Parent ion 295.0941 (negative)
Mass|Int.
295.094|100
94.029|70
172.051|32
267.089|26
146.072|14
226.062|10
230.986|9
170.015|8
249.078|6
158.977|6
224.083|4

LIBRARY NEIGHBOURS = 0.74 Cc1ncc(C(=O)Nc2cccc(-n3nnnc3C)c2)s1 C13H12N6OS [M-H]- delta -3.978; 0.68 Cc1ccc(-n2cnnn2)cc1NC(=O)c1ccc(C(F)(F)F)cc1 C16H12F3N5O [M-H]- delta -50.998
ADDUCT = [M-H]-
FORMULA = C14H12N6O2
SMILES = Cc1nnnn1-c1cccc(NC(=O)c2ccc(=O)[nH]c2)c1
INSTRUMENT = Orbitrap ID-X
COLLISION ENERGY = 20% (normalized)
